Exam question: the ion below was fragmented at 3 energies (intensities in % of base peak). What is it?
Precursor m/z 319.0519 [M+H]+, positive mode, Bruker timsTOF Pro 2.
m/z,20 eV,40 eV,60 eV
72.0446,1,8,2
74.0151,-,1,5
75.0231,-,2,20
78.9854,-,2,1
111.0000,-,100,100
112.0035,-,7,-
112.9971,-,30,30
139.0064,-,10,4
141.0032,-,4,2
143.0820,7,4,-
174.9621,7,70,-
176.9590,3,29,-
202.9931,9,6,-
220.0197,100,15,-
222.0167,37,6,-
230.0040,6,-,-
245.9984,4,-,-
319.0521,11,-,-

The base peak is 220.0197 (C8H11ClNO2S+) when the collision energy is low and 111.0000 (C6H4Cl+) when it is high.
- Determine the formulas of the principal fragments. 220.0197 C8H11ClNO2S+; 174.9621 C6H4ClO2S+; 111.0000 C6H4Cl+; 75.0231 C6H3+
- Predicted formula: C12H15ClN2O4S
- Which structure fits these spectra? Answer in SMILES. CCNC(=O)C(=O)NCCS(=O)(=O)c1ccc(Cl)cc1
